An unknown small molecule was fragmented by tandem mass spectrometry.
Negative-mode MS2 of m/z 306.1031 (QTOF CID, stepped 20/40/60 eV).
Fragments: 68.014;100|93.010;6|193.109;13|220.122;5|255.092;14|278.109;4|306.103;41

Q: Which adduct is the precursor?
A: [M-H]-
Q: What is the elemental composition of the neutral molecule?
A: C13H17N5O2S
Q: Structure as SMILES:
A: CCCN1CC(CNc2nnc(-c3ccon3)s2)CC1=O
